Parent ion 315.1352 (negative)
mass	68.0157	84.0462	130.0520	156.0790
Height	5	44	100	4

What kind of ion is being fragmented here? [M-H]-
Formula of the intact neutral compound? C17H20N2O4
What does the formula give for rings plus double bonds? 9
Compound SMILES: Cc1cccc2c(CCC(=O)N3CCOC(C(=O)O)C3)c[nH]c12
Instrument: Bruker timsTOF Pro 2
CE: 60 eV
Collision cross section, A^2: 167.4
